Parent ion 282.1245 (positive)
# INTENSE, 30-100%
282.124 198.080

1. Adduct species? [M+H]+
2. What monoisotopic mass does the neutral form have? 281.1164
3. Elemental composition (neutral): C16H15N3O2
4. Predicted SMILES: Cc1noc(C)c1N(C)C(=O)c1cccc2ncccc12
5. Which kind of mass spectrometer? Bruker timsTOF Pro 2
6. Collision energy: 20 eV
7. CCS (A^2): 164.1
